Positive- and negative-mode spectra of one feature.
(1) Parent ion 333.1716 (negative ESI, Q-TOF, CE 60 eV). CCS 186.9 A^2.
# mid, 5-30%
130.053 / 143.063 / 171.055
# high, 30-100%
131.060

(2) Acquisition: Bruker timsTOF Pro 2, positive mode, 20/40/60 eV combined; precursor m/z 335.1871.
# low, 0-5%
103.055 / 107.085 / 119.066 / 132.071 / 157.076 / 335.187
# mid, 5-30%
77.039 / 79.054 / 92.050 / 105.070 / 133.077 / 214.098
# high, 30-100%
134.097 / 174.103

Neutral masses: 334.1789 from 333.1716 as [M-H]-; 334.1798 from 335.1871 as [M+H]+.
Question: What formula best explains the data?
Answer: C20H22N4O
Question: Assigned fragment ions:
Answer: from the [M-H]- precursor, 171.055 C10H7N2O-, 143.063 C9H7N2-, 131.060 C8H7N2-, 130.053 C8H6N2-
Question: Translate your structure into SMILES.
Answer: Cc1cccc(C)c1NCC(=O)Nc1ccccc1-n1nccc1C
